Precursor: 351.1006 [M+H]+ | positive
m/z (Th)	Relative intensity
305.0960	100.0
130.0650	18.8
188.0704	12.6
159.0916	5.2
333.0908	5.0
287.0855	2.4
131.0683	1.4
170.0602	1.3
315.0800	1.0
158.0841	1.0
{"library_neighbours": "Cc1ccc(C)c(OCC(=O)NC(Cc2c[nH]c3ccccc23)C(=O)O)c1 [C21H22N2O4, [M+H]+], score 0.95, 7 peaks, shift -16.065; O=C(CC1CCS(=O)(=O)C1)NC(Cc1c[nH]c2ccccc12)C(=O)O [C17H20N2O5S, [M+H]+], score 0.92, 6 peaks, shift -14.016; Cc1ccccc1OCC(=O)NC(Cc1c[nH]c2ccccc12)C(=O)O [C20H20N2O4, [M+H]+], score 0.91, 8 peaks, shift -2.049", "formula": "C16H18N2O5S", "fragments": "333.0908 C16H17N2O4S+, 305.0960 C15H17N2O3S+, 188.0704 C11H10NO2+, 159.0916 C10H11N2+, 130.0650 C9H8N+", "diagnostic_ions": "159.0916 = tryptophan immonium; 130.0650 = indolylmethyl (quinolinium)", "smiles": "O=C(NC(Cc1c[nH]c2ccccc12)C(=O)O)C1CCS(=O)(=O)C1", "instrument": "Orbitrap ID-X", "collision_energy": "NCE 20%"}
